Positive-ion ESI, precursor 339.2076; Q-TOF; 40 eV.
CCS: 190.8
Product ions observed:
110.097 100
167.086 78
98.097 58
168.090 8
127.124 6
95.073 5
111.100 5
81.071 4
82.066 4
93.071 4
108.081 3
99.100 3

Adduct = [M+H]+
Candidate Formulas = C21H26N2O2 (+2.6 ppm), C14H23FN8O (+7.2 ppm), C19H25F3N2 (+9.9 ppm); 30 CHNOPSFCl formulas within 10 ppm
Formula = C21H26N2O2
Smiles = CC(NC(=O)Cc1ccc(-c2ccccc2)cc1)C1(O)CCNCC1
Name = 2-{[1,1'-biphenyl]-4-yl}-N-[1-(4-hydroxypiperidin-4-yl)ethyl]acetamide
